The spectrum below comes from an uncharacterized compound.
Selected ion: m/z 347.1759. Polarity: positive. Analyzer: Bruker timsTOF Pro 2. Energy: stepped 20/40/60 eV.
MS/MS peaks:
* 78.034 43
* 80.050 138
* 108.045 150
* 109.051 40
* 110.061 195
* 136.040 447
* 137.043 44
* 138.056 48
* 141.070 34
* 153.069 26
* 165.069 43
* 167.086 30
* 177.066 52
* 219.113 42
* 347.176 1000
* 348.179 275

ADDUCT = [M+H]+
NEUTRAL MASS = 346.1681
PRECURSOR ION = C22H23N2O2+
FRAGMENTS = 177.066 C9H9N2O2+, 165.069 C13H9+, 138.056 C7H8NO2+, 136.040 C7H6NO2+, 110.061 C6H8NO+, 108.045 C6H6NO+, 80.050 C5H6N+, 78.034 C5H4N+
FORMULA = C22H22N2O2
RDBE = 13
GROUPS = amide, benzene ring, pyridine, piperidine
SMILES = Cn1ccc(C(=O)N2CCC(c3cccc4ccccc34)CC2)cc1=O
